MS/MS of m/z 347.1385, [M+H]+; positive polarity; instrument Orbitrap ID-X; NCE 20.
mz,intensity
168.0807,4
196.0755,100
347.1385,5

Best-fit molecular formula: C21H18N2O3
Loss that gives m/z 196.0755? C8H9NO2
Resolved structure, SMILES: c1(NC(C)=O)cccc(OC(=O)N(c2ccccc2)c2ccccc2)c1
